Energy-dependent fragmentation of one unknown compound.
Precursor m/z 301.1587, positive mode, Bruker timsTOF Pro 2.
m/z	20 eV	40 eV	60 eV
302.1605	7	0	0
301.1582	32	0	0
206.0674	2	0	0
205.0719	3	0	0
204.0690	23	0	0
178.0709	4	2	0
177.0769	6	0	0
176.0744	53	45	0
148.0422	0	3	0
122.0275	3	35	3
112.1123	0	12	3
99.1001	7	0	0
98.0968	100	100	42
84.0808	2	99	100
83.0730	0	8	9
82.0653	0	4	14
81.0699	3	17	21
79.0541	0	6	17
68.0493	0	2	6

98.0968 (C6H12N+) dominates at low energy and 84.0808 (C5H10N+) at high energy.
{"adduct": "[M+H]+", "formula": "C14H24N2O3S", "name": "N-{[1,1'-bi(cyclopropane)]-1-yl}-1-(ethanesulfonyl)piperidine-3-carboxamide", "smiles": "CCS(=O)(=O)N1CCCC(C(=O)NC2(C3CC3)CC2)C1"}
